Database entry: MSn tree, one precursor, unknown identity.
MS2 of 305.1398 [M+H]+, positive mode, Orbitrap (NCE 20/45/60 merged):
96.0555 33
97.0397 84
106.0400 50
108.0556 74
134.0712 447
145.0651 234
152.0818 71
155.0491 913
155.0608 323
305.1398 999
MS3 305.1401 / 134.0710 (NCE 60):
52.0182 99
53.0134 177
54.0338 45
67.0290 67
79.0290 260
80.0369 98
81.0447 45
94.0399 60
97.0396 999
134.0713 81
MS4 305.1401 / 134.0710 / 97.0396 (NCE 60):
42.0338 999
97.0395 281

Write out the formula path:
C18H17N4O+, minus C11H9NO gives C7H8N3+
1. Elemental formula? C18H16N4O
2. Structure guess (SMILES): O=C(c1cccc2ccccc12)N1CC(Nc2ncccn2)C1
